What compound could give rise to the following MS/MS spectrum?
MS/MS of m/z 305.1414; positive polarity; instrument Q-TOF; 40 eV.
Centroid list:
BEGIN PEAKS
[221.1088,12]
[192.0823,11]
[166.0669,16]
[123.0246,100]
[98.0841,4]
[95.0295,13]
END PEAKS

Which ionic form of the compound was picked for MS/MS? [M+H]+
Proposed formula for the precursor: C15H18FN4O2+
What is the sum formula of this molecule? C15H17FN4O2
Total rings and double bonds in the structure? 9
Structural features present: amide, tertiary amine, benzene ring, piperazine, aryl fluoride
Structural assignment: o1nc(C)nc1CN1CCN(C(=O)c2cccc(F)c2)CC1
